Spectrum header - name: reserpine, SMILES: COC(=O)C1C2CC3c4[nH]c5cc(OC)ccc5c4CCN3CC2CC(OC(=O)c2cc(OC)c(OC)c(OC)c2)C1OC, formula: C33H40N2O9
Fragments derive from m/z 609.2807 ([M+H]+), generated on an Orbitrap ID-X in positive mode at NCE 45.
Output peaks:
195.065:100 174.091:79 236.128:10 192.102:8 365.185:4 160.075:4 200.107:4 188.107:4 167.070:3 159.068:3 154.052:3 224.128:3
